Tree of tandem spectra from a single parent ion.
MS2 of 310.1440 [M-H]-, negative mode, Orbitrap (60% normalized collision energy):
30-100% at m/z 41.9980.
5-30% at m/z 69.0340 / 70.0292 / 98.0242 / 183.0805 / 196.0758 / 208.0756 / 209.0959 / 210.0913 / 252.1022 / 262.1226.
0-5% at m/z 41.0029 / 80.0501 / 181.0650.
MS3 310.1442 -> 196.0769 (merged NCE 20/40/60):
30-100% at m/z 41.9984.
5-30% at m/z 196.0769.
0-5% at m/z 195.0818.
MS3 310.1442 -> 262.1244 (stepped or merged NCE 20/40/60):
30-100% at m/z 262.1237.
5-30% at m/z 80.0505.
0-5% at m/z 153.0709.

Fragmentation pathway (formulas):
C19H20NO3- -(C6H10O2)-> C13H10NO-
C19H20NO3- -(CH4O2)-> C18H16NO-
Formula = C19H21NO3
Smiles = O=C(NCC1(O)CCOCC1)c1ccc(-c2ccccc2)cc1
